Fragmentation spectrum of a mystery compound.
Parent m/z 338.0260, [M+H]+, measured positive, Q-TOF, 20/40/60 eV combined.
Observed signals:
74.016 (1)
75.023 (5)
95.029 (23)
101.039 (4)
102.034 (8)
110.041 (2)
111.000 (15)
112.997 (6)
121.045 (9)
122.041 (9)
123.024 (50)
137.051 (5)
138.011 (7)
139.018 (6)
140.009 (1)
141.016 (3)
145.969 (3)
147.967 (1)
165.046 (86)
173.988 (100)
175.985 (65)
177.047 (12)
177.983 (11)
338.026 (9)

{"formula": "C15H10Cl2FN3O", "smiles": "c1cc(F)ccc1-c1nnc(CNc2cc(Cl)ccc2Cl)o1", "name": "2,5-dichloro-N-{[5-(4-fluorophenyl)-1,3,4-oxadiazol-2-yl]methyl}aniline"}
